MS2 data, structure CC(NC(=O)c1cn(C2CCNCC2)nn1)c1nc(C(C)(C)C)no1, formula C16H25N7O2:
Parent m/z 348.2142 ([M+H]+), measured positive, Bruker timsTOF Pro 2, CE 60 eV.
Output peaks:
123.0929 5 C7H11N2+
123.0582 3
110.0606 3 C6H8NO+
94.0301 3 C5H4NO+
84.0815 100 C5H10N+
82.0655 21 C5H8N+
80.0501 6
68.0135 3 C3H2NO+
Collision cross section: 205.9
